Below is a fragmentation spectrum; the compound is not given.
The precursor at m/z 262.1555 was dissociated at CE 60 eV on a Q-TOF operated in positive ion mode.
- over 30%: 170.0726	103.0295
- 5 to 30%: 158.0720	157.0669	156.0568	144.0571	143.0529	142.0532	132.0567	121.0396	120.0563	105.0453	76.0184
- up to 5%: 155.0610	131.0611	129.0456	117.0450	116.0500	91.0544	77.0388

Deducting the [M+H]+ adduct from the precursor gives 262.1555 - 1.0073 = 261.1482 Da.
Within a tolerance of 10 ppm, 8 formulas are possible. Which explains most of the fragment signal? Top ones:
C14H19N3O2 +1.9 ppm, 69%
C11H20FN3O3 -2.5 ppm, 7%
C12H24NO3P -4.4 ppm, 22%
C7H16FN9O +7.8 ppm, 45%
Since C14H19N3O2 explains more fragment intensity than any rival, it was chosen (+1.9 ppm, RDBE 7).
The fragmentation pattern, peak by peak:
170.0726 C10H8N3+, loss of C4H12O2
158.0720 C9H8N3+, loss of C5H12O2
156.0568 C9H6N3+, loss of C5H14O2
144.0571 C8H6N3+, loss of C6H14O2
142.0532 C9H6N2+, loss of C5H14NO2
132.0567 C7H6N3+, loss of C7H14O2
105.0453 C6H5N2+, loss of C8H15NO2
103.0295 C6H3N2+, loss of C8H17NO2
76.0184 C5H2N+, loss of C9H18N2O2
Fragment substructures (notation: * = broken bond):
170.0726 *N(CC(*)(C)C)c1cc(C#N)ccn1
144.0571 *CN(C*)c1cc(C#N)ccn1
105.0453 *c1cc(C#N)ccn1
103.0295 *c1cc(C#N)ccn1
Record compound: 2-[6-(methoxymethyl)-2,2-dimethylmorpholin-4-yl]pyridine-4-carbonitrile [C14H19N3O2] COCC1CN(c2cc(C#N)ccn2)CC(C)(C)O1
